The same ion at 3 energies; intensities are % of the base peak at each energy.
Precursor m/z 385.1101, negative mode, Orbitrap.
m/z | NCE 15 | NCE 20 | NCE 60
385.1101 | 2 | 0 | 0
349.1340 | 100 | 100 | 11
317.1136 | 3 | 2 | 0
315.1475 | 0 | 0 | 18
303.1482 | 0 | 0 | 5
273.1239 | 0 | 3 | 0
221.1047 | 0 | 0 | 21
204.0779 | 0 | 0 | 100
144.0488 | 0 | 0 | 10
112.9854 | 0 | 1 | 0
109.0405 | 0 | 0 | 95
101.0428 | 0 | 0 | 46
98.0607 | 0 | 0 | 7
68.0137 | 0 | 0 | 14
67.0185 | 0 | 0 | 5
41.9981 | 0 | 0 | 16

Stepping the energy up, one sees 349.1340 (C16H21N4O3S-) lose its lead to 204.0779 (C10H10N3O2-).
1. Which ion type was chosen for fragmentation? [M+Cl]-
2. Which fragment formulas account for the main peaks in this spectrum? 349.1340 C16H21N4O3S-, 315.1475 C16H19N4O3-, 221.1047 C10H13N4O2-, 204.0779 C10H10N3O2-, 41.9981 CNO-
3. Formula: C16H22N4O3S
4. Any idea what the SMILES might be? Cc1nc(C(=O)N2CCC(NC(=O)C3CCCSC3)C2)cc(=O)[nH]1
